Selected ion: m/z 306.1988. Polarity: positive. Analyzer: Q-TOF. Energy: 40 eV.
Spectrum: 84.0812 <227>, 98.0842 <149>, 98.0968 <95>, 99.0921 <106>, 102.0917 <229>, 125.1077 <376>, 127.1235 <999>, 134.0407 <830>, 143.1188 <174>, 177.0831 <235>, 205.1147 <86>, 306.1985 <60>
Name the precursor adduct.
[M+H]+
Elemental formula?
C17H24FN3O
Structure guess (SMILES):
CCC1CN(Cc2ccc(F)cc2C#N)CCN1CC(C)O
